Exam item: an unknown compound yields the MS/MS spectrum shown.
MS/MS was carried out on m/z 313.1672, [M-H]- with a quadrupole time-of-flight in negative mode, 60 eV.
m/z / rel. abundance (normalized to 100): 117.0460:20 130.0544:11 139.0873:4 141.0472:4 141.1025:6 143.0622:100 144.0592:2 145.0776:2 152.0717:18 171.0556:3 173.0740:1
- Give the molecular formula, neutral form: C17H22N4O2
- Suggested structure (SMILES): CNC(=O)C1CCCCN1C(=O)CCc1nc2ccccc2[nH]1
